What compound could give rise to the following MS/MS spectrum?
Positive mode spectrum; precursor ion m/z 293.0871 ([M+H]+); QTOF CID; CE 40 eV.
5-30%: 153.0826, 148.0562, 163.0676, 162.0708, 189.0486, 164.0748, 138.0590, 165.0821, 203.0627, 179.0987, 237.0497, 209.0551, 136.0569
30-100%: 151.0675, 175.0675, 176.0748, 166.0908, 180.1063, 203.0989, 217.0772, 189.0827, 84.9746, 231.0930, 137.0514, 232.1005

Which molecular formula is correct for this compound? C13H13FN4OS
Identify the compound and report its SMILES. c1c(F)ccc2c1N(C(=O)c1csnn1)CCCN2C
